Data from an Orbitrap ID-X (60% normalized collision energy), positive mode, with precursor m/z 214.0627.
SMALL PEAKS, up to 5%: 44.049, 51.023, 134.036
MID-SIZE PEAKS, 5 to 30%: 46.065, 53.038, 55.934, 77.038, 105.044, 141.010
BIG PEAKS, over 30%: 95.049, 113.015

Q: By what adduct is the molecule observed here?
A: [M+H]+
Q: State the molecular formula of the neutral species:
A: C10H12ClNO2
Q: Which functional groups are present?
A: carboxylic acid; tertiary amine; benzene ring; aryl chloride
Q: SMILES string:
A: CN(C)C(C(=O)O)c1ccc(Cl)cc1
